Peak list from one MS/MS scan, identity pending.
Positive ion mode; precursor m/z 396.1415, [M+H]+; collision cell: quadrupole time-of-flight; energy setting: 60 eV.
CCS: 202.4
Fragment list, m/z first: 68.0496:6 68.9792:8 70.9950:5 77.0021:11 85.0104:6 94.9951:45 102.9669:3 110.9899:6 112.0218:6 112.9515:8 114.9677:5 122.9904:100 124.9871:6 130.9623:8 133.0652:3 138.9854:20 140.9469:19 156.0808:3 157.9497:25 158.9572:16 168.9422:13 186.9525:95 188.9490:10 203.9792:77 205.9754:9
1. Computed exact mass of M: 395.1337
2. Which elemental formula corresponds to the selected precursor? C18H26N3O3S2+
3. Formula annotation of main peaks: 203.9792 C6H6NO3S2+; 186.9525 C6H3O3S2+; 122.9904 C6H3OS+
4. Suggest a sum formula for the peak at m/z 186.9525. C6H3O3S2+
5. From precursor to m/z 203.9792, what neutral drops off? C12H20N2
6. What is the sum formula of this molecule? C18H25N3O3S2
7. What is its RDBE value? 8
8. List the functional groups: amide; tertiary amine; sulfonamide; benzene ring; thiophene
9. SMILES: CCc1ccc(C(CNC(=O)c2sc(S(N)(=O)=O)cc2C)N(C)C)cc1
10. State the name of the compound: N-[2-(dimethylamino)-2-(4-ethylphenyl)ethyl]-3-methyl-5-sulfamoylthiophene-2-carboxamide
